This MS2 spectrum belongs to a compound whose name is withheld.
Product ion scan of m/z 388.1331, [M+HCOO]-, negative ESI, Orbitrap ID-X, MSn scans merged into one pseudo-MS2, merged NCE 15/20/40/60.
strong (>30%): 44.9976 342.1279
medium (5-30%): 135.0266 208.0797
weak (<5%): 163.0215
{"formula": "C18H21N3O2S", "smiles": "CN(C)C(=O)c1cc2c(s1)CCC(C(=O)NCc1ccncc1)C2", "name": "N2,N2-DIMETHYL-N5-[(PYRIDIN-4-YL)METHYL]-4,5,6,7-TETRAHYDRO-1-BENZOTHIOPHENE-2,5-DICARBOXAMIDE"}
